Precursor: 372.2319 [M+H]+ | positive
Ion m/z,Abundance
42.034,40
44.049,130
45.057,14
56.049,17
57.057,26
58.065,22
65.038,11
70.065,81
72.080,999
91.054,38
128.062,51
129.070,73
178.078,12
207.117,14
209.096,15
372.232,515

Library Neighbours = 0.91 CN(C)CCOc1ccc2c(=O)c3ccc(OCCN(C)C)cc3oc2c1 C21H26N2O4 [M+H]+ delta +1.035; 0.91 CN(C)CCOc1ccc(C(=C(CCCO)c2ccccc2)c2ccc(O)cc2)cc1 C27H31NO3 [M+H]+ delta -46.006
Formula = C26H29NO
Precursor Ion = C26H30NO+
Fragments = 129.070 C10H9+; 128.062 C10H8+; 91.054 C7H7+; 72.080 C4H10N+; 70.065 C4H8N+; 44.049 C2H6N+; 42.034 C2H4N+
Diagnostic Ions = 58.065 = dimethyliminium
Class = Stilbenes
Groups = tertiary amine, benzene ring
Smiles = CCC(=C(c1ccccc1)c1ccc(OCCN(C)C)cc1)c1ccccc1
Name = tamoxifen
Reported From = Streptomyces nigra, Aspergillus sclerotiorum
Instrument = Orbitrap ID-X, MSn scans merged into one pseudo-MS2
Collision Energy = stepped or merged NCE 20/30/40/60
